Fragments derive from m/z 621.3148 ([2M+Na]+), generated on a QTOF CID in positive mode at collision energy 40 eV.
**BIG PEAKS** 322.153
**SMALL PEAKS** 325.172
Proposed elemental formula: C17H21N3O2. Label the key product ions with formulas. 322.153 C17H21N3NaO2+. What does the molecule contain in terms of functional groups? amide; secondary amine; benzene ring; indole. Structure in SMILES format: Cn1ccc2c(C(=O)N3CC(NC4CCOC4)C3)cccc21.
